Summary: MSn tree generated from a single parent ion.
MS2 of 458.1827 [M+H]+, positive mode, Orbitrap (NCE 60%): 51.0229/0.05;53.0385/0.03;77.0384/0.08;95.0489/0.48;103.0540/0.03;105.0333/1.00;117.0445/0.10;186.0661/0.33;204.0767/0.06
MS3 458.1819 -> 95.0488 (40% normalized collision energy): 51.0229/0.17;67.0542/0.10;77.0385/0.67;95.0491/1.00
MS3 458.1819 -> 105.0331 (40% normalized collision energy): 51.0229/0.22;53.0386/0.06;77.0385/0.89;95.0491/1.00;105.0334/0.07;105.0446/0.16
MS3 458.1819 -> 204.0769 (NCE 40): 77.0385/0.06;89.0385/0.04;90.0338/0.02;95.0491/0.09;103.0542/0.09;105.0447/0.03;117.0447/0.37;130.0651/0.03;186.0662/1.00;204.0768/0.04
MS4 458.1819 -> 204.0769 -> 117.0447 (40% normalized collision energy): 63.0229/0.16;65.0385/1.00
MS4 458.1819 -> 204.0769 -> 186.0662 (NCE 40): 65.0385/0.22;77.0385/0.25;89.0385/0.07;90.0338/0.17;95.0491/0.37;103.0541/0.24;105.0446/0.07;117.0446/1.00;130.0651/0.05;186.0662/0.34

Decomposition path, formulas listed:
C25H24N5O4+ -(C18H19N5O3)-> C7H5O+
Formula	C25H23N5O4
Smiles	COc1cc(NC(=O)c2nn(-c3ccccc3)nc2C)c(OC)cc1NC(=O)c1ccccc1
